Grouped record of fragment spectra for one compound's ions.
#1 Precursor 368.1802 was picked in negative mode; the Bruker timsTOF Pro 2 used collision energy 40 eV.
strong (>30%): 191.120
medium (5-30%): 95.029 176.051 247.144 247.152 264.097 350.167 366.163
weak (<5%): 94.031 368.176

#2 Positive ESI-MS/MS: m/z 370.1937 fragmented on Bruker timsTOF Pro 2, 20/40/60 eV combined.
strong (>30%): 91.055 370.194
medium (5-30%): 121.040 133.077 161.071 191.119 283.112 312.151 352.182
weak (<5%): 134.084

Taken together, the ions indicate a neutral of 369.1875 from 368.1802 as [M-H]-, 369.1864 from 370.1937 as [M+H]+.
Formula: C21H24FN3O2
Fragments: from the [M-H]- precursor, 350.167 C21H21FN3O-, 264.097 C16H11FN3-, 191.120 C11H15N2O-, 95.029 C6H4F-
Smiles: CC1CN(c2ccc(C(=O)NC3(c4cccc(F)c4)CC3)cn2)CC(C)O1
Name: 6-(2,6-dimethylmorpholin-4-yl)-N-[1-(3-fluorophenyl)cyclopropyl]pyridine-3-carboxamide
